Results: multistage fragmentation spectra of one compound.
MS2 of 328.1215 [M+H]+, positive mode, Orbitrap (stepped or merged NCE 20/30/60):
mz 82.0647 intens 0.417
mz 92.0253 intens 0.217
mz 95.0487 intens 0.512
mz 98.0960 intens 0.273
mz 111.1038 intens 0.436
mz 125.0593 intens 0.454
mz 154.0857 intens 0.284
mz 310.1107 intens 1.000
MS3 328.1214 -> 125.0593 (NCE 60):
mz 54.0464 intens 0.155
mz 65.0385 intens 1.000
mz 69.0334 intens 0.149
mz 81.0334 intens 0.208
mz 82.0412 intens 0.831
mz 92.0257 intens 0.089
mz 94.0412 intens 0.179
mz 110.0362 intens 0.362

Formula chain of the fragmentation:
C15H22NO5S+ -(C8H13NO3S)-> C7H9O2+
{"formula": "C15H21NO5S", "smiles": "S(=O)(=O)(c1cccc(OC)c1)N1CCC(CCC(=O)O)CC1"}
